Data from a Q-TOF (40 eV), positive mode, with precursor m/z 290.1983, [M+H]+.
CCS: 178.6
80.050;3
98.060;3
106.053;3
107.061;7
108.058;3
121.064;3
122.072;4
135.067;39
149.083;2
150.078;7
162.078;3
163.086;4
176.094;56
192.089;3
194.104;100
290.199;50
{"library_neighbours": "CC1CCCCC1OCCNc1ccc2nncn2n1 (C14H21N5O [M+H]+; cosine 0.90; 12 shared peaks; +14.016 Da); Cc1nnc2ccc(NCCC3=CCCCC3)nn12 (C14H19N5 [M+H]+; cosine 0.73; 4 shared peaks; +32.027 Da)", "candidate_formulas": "C15H23N5O (+2.6 ppm), C10H23F4N5 (+7.1 ppm), C12H27N5OS (-9.0 ppm); 8 CHNOPSFCl formulas within 10 ppm", "formula": "C15H23N5O", "fragments": "194.104 C8H12N5O+; 192.089 C8H10N5O+; 176.094 C8H10N5+; 150.078 C6H8N5+; 135.067 C6H7N4+", "smiles": "Cc1nnc2ccc(NCCOC3CCCCCC3)nn12"}
